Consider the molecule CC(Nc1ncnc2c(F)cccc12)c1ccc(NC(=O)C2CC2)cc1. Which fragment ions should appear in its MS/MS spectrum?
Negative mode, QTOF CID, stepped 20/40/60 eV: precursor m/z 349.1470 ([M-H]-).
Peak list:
m/e  Relative
92.051  6
117.046  8
142.041  10
160.031  8
160.077  57
265.090  38
349.148  100
CCS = 192.7
